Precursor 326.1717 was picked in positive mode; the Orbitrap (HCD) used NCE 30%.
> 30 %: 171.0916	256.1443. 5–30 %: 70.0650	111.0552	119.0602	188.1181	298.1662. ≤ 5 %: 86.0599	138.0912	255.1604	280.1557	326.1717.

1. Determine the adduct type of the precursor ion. [M+H]+
2. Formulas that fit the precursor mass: C15H29ClFNOS (+0.6 ppm), C21H21F2N (+0.7 ppm), C16H19N7O (-2.1 ppm), C13H25F2N3O2S (+2.7 ppm); 16 CHNOPSFCl formulas within 5 ppm
3. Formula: C16H19N7O
4. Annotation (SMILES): O=C(CCCn1cnnn1)N1CCCC1c1nc2ccccc2[nH]1
